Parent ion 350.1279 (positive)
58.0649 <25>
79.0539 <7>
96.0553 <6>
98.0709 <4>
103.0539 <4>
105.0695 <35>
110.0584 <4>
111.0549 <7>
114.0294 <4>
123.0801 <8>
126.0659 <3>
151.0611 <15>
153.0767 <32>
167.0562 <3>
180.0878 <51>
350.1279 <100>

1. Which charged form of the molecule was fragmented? [M+H]+
2. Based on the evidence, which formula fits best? C15H19N5O3S
3. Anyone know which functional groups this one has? lactam; sulfonamide; benzene ring
4. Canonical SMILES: Cc1ccc(S(=O)(=O)NCc2nnc3n2CCN(C)C3=O)c(C)c1
5. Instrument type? Orbitrap ID-X
6. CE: NCE 15/20/60 merged
